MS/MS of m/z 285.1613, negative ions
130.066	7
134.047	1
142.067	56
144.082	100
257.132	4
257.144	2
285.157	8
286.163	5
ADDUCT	[M-H]-
NEUTRAL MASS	286.1681
CANDIDATE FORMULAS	C17H22N2O2 (+1.6 ppm), C12H25F3N2S (-1.7 ppm), C14H23FN2O3 (-2.4 ppm); 15 CHNOPSFCl formulas within 10 ppm
FORMULA	C17H22N2O2
SMILES	COC1(CNC(=O)Cc2c[nH]c3cc(C)ccc23)CCC1
INSTRUMENT	Bruker timsTOF Pro 2
COLLISION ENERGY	40 eV
CCS	168.4
